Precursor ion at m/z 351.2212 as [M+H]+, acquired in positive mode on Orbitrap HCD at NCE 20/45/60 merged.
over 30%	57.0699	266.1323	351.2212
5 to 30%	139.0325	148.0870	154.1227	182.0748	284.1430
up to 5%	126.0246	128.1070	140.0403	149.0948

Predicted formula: C18H30N4OS
Structure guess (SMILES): N1(C(=O)C(C)(C)C)CCN(c2nc(CN3CCCCC3)cs2)CC1
Compound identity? 2,2-DIMETHYL-1-(4-{4-[(PIPERIDIN-1-YL)METHYL]-1,3-THIAZOL-2-YL}PIPERAZIN-1-YL)PROPAN-1-ONE
